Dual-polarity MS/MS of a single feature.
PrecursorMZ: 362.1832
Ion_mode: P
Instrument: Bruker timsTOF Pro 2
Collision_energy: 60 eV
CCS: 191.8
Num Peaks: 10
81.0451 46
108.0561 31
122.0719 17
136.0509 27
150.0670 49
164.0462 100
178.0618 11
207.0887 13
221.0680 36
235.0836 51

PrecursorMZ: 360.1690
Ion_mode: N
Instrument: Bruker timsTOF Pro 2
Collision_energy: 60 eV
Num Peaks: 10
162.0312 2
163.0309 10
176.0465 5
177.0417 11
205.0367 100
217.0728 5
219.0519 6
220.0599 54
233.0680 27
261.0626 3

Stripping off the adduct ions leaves 361.1759 from 362.1832 as [M+H]+, 361.1763 from 360.1690 as [M-H]-.
Elemental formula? C17H23N5O4
What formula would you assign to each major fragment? from the [M+H]+ precursor, 235.0836 C10H11N4O3+, 221.0680 C9H9N4O3+, 207.0887 C9H11N4O2+
Output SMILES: Cn1c(=O)c2nc(CCC(=O)NC3CCCCC3)c(=O)[nH]c2n(C)c1=O
